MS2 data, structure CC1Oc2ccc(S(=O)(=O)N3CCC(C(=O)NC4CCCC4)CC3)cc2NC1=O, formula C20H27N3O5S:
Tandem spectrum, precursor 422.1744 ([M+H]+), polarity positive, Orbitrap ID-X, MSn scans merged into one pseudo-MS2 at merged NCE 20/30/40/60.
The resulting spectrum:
- 78.0337 (22) [C5H4N+]
- 79.0541 (17) [C6H7+]
- 82.0649 (19) [C5H8N+]
- 86.0962 (31) [C5H12N+]
- 91.0541 (13) [C7H7+]
- 106.0286 (13) [C6H4NO+]
- 106.0650 (17) [C7H8N+]
- 162.0548 (49) [C9H8NO2+]
- 178.0498 (31)
- 180.0654 (70)
- 190.0609 (43)
- 226.0169 (65) [C9H8NO4S+]
- 255.0433 (41) [C10H11N2O4S+]
- 309.0904 (100) [C14H17N2O4S+]
- 337.0850 (55) [C15H17N2O5S+]
- 422.1743 (100) [C20H28N3O5S+]
